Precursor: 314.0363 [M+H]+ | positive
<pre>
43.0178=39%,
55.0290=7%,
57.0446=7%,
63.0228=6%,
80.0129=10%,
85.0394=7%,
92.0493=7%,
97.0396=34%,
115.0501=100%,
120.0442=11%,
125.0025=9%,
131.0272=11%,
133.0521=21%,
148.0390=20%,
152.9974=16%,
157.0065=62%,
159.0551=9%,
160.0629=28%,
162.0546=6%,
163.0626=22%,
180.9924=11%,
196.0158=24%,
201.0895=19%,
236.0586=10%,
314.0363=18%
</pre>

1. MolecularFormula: C12H12ClN3O3S
2. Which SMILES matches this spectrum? COc1ccc(NC(=O)CSc2nnc(C)o2)cc1Cl
3. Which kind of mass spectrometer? Orbitrap ID-X, MSn scans merged into one pseudo-MS2
4. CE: merged NCE 20/30/40/60
